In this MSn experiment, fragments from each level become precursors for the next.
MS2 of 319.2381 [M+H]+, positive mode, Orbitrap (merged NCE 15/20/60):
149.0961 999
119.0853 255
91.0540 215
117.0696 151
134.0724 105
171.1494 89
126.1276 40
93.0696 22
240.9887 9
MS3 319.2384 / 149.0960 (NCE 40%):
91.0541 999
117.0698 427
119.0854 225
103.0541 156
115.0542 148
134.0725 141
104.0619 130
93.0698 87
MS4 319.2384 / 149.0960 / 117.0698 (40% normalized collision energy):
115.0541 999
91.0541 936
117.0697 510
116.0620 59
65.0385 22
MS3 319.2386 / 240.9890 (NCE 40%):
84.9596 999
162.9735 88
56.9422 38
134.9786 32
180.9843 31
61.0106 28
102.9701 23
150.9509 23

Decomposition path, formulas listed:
C19H31N2O2+, minus C9H18N2O gives C10H13O+, minus CH4O gives C9H9+
1. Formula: C19H30N2O2
2. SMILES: COc1ccc(C)cc1C(C)NC(=O)C(N)CC1CCCCC1
